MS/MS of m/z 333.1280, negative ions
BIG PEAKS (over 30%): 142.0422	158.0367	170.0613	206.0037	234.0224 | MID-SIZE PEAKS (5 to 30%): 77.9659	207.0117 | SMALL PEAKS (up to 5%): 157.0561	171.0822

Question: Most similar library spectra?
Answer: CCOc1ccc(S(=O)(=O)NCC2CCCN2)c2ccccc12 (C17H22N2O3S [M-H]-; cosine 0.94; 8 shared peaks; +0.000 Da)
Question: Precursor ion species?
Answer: [M-H]-
Question: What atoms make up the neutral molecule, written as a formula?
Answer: C17H22N2O3S
Question: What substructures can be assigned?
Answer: primary amine; sulfonamide; benzene ring
Question: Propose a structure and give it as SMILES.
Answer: CCOc1ccc(S(=O)(=O)NCC(N)C2CC2)c2ccccc12
Question: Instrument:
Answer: Bruker timsTOF Pro 2
Question: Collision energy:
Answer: 40 eV
Question: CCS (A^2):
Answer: 182.9
